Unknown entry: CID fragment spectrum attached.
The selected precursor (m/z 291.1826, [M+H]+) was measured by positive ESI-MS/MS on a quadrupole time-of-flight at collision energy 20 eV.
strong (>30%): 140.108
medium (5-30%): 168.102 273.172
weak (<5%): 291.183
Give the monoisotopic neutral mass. 290.1743. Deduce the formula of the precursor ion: C15H23N4O2+. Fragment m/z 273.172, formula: C15H21N4O+. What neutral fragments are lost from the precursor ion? H2O (water) to 273.172. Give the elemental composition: C15H22N4O2. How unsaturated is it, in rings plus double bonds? 7. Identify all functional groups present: amide; lactam; pyrazole. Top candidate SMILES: CC(C)C(C(=O)Nc1cc(C2CC2)n[nH]1)N1CCCC1=O.
